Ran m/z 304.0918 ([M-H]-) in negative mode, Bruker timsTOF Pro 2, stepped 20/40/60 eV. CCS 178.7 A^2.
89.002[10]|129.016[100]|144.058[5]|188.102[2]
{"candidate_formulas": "C9H15F4N3O4 (-2.6 ppm), C15H13F2N3O2 (+4.9 ppm), C12H17F2N3O2S (-6.2 ppm), C10H14ClF2N7 (+7.7 ppm); 44 CHNOPSFCl formulas within 10 ppm", "formula": "C15H13F2N3O2", "smiles": "N#Cc1ccc(NCC(O)COc2ccc(F)c(F)c2)nc1"}
